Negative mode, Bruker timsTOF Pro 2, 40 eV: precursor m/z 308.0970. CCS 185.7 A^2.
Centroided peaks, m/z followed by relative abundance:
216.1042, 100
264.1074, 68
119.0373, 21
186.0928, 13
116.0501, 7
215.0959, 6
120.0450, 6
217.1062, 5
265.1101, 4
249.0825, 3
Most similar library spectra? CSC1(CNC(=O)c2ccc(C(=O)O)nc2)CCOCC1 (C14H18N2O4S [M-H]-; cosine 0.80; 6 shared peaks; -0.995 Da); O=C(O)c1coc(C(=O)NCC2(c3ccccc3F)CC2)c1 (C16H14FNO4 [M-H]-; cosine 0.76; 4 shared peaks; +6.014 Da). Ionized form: [M-H]-. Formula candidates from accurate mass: C13H13F2N5O2 (+1.8 ppm), C15H19NO4S (+2.6 ppm), C15H16FNO5 (+9.8 ppm); 42 CHNOPSFCl formulas within 10 ppm. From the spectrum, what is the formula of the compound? C15H19NO4S. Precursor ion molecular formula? C15H18NO4S-. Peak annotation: 264.1074 C14H18NO2S-; 216.1042 C13H14NO2-; 215.0959 C13H13NO2-; 186.0928 C12H12NO-; 120.0450 C7H6NO-; 119.0373 C7H5NO-; 116.0501 C8H6N-. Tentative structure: CSC1(CNC(=O)c2ccc(C(=O)O)cc2)CCOCC1.
